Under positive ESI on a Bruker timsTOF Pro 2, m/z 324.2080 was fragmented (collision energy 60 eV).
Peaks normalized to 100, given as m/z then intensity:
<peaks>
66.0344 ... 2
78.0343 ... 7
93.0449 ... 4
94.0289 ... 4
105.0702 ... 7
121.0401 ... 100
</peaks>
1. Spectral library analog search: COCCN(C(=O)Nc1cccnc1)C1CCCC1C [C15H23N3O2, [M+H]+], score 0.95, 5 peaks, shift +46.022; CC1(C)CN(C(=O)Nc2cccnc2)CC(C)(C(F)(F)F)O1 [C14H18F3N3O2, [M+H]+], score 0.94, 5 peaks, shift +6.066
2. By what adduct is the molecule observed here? [M+H]+
3. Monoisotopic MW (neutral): 323.1998
4. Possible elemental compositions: C18H30NO2P (-2.1 ppm), C20H25N3O (+3.0 ppm), C12H29N5O3S (+5.0 ppm), C14H30ClN3O3 (+9.8 ppm); 15 CHNOPSFCl formulas within 10 ppm
5. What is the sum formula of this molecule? C20H25N3O
6. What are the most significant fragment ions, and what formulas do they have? 121.0401 C6H5N2O+, 105.0702 C8H9+, 78.0343 C5H4N+
7. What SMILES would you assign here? Cc1ccc(CCC2CCN(C(=O)Nc3cccnc3)CC2)cc1
8. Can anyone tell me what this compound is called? 4-[2-(4-methylphenyl)ethyl]-N-(pyridin-3-yl)piperidine-1-carboxamide
